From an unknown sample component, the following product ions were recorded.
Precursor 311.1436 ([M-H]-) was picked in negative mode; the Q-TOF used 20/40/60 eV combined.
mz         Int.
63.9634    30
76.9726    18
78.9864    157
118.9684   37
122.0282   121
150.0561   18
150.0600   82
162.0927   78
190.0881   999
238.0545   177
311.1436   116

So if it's [M-H]-, the molecule itself is 311.1436 + 1.0073 = 312.1509 Da.
How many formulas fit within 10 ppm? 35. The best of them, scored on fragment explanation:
C15H24N2O3S +0.4 ppm, 97%
C10H25ClN6OS +3.1 ppm, 69%
C9H25N6O2PS +3.7 ppm, 84%
C8H21FN8O2S +5.3 ppm, 79%
C15H21FN2O4 +7.5 ppm, 69%
Assigning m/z 118.9684 as C2HNO3S- works for C15H24N2O3S; the same peak has no subformula in C9H25N6O2PS.
Given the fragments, C15H24N2O3S is the most plausible formula (+0.4 ppm; RDBE 5).
How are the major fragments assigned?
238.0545 C11H12NO3S-, loss of diethylamine (C4H11N)
162.0927 C10H12NO-, loss of C5H11NO2S
150.0600 C5H12NO2S-, loss of C10H11NO
122.0282 C3H8NO2S-, loss of C12H15NO
78.9864 CH3O2S-, loss of C14H20N2O
Structure: CCN(CC)S(=O)(=O)CC(=O)NC(C)c1ccc(C)cc1 (C15H24N2O3S).
